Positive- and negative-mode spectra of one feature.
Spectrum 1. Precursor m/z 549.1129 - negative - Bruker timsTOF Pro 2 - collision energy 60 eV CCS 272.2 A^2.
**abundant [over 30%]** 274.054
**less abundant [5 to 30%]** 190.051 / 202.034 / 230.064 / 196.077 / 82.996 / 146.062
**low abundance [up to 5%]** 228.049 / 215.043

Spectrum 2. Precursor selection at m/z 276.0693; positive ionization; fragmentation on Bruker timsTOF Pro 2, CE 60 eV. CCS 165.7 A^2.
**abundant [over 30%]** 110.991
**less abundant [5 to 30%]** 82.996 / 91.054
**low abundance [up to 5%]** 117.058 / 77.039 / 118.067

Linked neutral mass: 275.0601 from 549.1129 as [2M-H]-, 275.0620 from 276.0693 as [M+H]+
- Molecular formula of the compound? C14H13NO3S
- Major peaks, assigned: from the [2M-H]- precursor, 274.054 C14H12NO3S-; 230.064 C13H12NOS-; 202.034 C11H8NOS-; 190.051 C10H8NO3-; 82.996 C4H3S-
- 2D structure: O=C(O)CCc1ccc(NC(=O)c2ccsc2)cc1
